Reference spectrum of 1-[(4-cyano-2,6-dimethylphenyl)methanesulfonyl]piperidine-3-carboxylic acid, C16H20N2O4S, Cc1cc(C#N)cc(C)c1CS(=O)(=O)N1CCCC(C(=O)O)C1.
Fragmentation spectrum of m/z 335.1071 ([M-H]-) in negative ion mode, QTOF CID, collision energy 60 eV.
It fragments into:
63.962 23 O2S-
64.969 18 HO2S-
128.071 100 C6H10NO2-
130.068 4
140.051 14
142.066 4 C10H8N-
144.083 22 C10H10N-
144.090 7
148.044 5 C5H10NO2S-
149.043 4 C9H9S-
Ion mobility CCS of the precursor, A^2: 178.2
